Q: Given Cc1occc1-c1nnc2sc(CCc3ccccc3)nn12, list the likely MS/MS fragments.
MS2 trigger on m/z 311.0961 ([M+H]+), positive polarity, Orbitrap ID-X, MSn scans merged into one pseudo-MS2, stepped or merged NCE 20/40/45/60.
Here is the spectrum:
Ion m/z      height
-------------------------
51.0229      16
77.0385      17
91.0541      27
105.0697     50
108.0443     44
115.0541     30
130.0651     21
311.0962     100
